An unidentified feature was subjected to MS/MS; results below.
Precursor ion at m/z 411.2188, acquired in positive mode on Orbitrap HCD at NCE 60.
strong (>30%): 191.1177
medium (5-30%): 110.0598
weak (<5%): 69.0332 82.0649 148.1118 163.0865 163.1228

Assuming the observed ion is [M+H]+, M is 411.2188 - 1.0073 = 410.2115 Da.
Taking C23H27FN4O2 from the 40 candidates at 5 ppm (-0.7 ppm error, RDBE 12).
How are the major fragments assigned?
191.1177 C11H15N2O+, loss of C12H13FN2O
82.0649 C5H8N+, loss of C18H20FN3O2
Likely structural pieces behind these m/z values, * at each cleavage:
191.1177 *CCc1c(C)nc2n(c1=O)CCCC2
82.0649 *C1CCN(*)CC1
Here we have risperidone, C23H27FN4O2, whose SMILES is Cc1nc2n(c(=O)c1CCN1CCC(c3noc4cc(F)ccc34)CC1)CCCC2.
